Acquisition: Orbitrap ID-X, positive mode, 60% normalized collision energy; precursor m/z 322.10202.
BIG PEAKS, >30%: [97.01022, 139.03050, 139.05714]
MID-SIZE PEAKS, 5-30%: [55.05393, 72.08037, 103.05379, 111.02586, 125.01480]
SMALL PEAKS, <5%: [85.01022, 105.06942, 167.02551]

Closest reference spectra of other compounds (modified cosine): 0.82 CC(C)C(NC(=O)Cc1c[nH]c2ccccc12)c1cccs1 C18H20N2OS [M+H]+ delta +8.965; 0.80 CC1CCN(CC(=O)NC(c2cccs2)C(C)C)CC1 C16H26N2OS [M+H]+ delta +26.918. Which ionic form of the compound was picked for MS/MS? [M+H]+. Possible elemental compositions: C17H20ClNOS (-2.1 ppm), C12H17F2N3O3S (-3.5 ppm), C9H19Cl2F2N5O (+4.0 ppm), C17H17ClFNO2 (+4.9 ppm); 30 CHNOPSFCl formulas within 5 ppm. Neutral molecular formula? C17H20ClNOS. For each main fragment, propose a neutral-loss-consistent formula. 139.05714 C8H11S+; 139.03050 C8H8Cl+; 103.05379 C8H7+. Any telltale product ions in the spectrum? 125.01480 = chlorobenzyl. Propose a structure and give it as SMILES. CC(C)(CNC(=O)CCc1cccc(Cl)c1)c1ccsc1.
